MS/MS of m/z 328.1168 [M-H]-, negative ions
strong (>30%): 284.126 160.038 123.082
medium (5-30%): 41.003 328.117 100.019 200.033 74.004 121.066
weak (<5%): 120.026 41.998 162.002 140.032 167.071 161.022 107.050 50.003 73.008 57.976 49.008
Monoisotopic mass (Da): 329.1239
Candidate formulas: C16H18F3NO3 (+0.6 ppm), C11H24FN3O3S2 (-0.7 ppm), C19H20FNOS (-2.7 ppm), C14H23N3O2S2 (+2.8 ppm), C10H19F3N5O2P (+3.7 ppm); 27 CHNOPSFCl formulas within 5 ppm
Identify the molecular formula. C16H18F3NO3
Mass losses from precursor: CO2 (carbon dioxide) to 284.126
Structure, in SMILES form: O=C(O)CC1(CC(=O)Nc2ccc(C(F)(F)F)cc2)CCCC1
MS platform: Orbitrap ID-X, MSn scans merged into one pseudo-MS2
CE: stepped or merged NCE 20/40/45/60
